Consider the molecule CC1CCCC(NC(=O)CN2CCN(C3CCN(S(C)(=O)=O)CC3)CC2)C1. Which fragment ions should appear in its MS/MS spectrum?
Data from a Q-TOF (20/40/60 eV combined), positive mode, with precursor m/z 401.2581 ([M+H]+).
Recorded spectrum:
strong (>30%): 260.1434 401.2585
medium (5-30%): 82.0653 84.0811 97.0768 98.0841 152.1312 153.1394 162.0589
weak (<5%): 160.0431 165.1394 262.1405
CCS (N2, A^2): 203.1
